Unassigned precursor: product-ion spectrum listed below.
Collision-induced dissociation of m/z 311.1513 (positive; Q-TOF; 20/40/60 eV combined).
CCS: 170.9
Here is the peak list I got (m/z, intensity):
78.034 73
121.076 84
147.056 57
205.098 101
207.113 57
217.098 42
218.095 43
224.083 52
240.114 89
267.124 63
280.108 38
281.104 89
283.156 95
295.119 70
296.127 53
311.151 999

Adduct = [M+H]+
Neutral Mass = 310.1430
Precursor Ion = C17H19N4O2+
Fragments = 296.127 C16H16N4O2+, 295.119 C16H15N4O2+, 283.156 C16H19N4O+, 281.104 C15H13N4O2+, 267.124 C15H15N4O+, 217.098 C12H13N2O2+, 205.098 C11H13N2O2+, 78.034 C5H4N+
Neutral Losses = CH3 (a methyl radical) to 296.127, CO (carbon monoxide) to 283.156
Formula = C17H18N4O2
Rdbe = 11
Groups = amide; pyridine
Smiles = Cc1noc2nc(C(C)C)cc(C(=O)N(C)c3ccccn3)c12
